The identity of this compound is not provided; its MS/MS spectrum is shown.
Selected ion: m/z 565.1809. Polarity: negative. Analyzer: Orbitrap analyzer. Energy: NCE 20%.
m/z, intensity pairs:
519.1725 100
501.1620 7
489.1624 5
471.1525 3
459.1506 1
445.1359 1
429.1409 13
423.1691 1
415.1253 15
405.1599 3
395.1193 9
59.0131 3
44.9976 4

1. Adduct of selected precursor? [M+HCOO]-
2. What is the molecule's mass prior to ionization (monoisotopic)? 520.1821
3. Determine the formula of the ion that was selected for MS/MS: C27H28F3N2O8-
4. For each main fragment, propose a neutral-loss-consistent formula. 519.1725 C26H26F3N2O6-, 501.1620 C26H24F3N2O5-, 489.1624 C25H24F3N2O5-
5. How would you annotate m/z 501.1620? C26H24F3N2O5-
6. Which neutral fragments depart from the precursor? CH2O2 (formic acid from the adduct) to 519.1725
7. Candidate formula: C26H27F3N2O6
8. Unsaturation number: 13
9. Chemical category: N-alkylindoles
10. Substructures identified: amide, alcohol, benzene ring, indole, aryl fluoride
11. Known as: Tezacaftor
12. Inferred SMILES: CC(C)(CO)c1cc2cc(NC(=O)C3(c4ccc5c(c4)OC(F)(F)O5)CC3)c(F)cc2n1CC(O)CO
